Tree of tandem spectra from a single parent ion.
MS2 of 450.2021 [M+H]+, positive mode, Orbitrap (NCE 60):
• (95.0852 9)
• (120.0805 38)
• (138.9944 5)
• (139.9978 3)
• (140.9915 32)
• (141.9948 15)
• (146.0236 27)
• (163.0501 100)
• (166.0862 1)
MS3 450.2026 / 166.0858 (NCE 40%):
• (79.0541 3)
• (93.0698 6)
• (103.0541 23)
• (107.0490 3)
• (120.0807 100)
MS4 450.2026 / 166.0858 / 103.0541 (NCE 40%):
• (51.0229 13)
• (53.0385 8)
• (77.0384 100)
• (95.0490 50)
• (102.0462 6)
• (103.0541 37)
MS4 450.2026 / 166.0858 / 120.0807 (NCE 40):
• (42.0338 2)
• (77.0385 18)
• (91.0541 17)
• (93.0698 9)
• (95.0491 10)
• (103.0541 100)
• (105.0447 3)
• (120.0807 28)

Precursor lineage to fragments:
C25H28N3O5+, minus C16H16N2O3 gives C9H12NO2+, minus CH5NO2 gives C8H7+
C25H28N3O5+, minus C16H16N2O3 gives C9H12NO2+, minus CH2O2 gives C8H10N+
{"formula": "C25H27N3O5", "smiles": "O=C(NC(Cc1ccccc1)C(=O)O)C1CCC(Cn2c(=O)[nH]c3ccccc3c2=O)CC1"}
